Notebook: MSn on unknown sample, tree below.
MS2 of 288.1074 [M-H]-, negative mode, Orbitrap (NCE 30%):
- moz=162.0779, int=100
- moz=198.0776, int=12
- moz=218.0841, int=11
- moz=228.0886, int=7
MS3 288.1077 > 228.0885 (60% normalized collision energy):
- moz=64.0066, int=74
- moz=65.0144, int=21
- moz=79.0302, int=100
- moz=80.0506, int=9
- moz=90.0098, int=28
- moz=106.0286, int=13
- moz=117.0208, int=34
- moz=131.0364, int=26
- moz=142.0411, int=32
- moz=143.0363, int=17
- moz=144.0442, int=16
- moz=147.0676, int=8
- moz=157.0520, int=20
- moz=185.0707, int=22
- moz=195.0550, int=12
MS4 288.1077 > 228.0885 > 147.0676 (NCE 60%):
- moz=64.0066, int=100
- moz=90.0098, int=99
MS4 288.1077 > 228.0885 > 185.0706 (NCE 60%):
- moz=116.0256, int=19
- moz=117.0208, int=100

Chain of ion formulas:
C11H13F3N5O- -(F3H3)-> C11H10N5O- -(C4H3NO)-> C7H7N4-
C11H13F3N5O- -(F3H3)-> C11H10N5O- -(C2H3O)-> C9H7N5-
- Neutral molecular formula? C11H14F3N5O
- Give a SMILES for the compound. Cc1nc(NC(CO)CC(F)(F)F)c2cnn(C)c2n1
